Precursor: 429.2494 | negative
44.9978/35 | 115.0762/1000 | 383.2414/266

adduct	[M+HCOO]-
neutral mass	384.2512
formula	C21H36O6
fragments	115.0762 C6H11O2-, 44.9978 CHO2-
smiles	CCCCCC(=O)OC1C=C(CO)C(O)(CO)C2(C)C(O)CCC(C)(C)C12
name	Nanangenine G
instrument	Orbitrap ID-X, MSn scans merged into one pseudo-MS2
collision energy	merged NCE 15/20/40/60
